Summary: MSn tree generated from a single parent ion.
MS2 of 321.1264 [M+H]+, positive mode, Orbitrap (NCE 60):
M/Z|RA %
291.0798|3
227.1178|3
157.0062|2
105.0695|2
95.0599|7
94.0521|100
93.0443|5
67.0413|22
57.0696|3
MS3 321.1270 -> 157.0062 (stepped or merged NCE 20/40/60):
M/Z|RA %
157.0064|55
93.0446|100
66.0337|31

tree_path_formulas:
C16H21N2O3S+ -(C11H16O)-> C5H5N2O2S+
Formula: C16H20N2O3S
In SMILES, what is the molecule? COc1ccc(C(C)(C)C)cc1S(=O)(=O)Nc1cccnc1
